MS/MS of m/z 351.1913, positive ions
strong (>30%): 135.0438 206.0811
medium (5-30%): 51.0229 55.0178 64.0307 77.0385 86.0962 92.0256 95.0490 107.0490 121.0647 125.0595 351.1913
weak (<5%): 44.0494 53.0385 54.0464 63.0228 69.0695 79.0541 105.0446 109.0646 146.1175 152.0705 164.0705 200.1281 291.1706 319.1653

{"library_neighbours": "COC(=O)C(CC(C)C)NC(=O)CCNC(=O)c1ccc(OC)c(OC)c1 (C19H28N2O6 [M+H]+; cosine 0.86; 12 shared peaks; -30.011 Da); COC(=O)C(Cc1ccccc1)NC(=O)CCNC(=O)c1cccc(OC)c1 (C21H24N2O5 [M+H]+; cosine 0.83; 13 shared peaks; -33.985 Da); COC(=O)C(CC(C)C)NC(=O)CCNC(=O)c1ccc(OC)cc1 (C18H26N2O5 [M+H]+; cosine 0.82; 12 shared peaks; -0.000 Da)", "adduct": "[M+H]+", "neutral_mass": "350.1842", "formula": "C18H26N2O5", "fragments": "206.0811 C11H12NO3+; 135.0438 C8H7O2+; 125.0595 C7H9O2+; 92.0256 C6H4O+; 77.0385 C6H5+", "smiles": "COC(=O)C(CC(C)C)NC(=O)CCNC(=O)c1cccc(OC)c1", "instrument": "Orbitrap ID-X, MSn scans merged into one pseudo-MS2", "collision_energy": "merged NCE 15/20/40/60"}
